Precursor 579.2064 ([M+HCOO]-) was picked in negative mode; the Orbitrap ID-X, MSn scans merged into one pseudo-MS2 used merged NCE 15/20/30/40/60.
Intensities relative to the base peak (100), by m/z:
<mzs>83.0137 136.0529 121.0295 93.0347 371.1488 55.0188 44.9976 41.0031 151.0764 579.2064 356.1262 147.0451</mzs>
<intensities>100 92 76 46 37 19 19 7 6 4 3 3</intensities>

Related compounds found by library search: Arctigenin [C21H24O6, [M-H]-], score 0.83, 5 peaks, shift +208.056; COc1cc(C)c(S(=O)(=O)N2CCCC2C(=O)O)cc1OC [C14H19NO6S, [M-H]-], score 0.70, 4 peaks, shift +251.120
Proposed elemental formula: C27H34O11
Q: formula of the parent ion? C28H35O13-
Fragment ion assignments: 136.0529 C8H8O2-, 121.0295 C7H5O2-, 83.0137 C4H3O2-
Chemotaxonomic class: Lignans, neolignans and related compounds > Lignan glycosides
Structural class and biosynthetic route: Shikimates and Phenylpropanoids / Lignans
Which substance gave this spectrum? Styraxlignolide f
Resolved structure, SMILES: c1cc(CC2COC(=O)C2Cc2ccc(OC)c(OC)c2)cc(OC)c1OC1OC(CO)C(O)C(O)C1O
Identify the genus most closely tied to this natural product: Styrax
